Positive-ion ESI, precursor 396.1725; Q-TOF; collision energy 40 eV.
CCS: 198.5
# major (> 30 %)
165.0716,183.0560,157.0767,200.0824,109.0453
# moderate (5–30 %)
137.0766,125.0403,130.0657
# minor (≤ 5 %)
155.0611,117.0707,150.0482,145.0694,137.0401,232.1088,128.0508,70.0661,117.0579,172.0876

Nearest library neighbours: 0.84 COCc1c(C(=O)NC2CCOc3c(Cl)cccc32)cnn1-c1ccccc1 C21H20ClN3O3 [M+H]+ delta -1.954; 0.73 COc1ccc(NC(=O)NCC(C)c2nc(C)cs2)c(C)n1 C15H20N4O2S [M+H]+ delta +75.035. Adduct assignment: [M+H]+. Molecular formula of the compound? C22H22FN3O3. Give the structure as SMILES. COCc1c(C(=O)NC2CCCOc3cc(F)ccc32)cnn1-c1ccccc1.
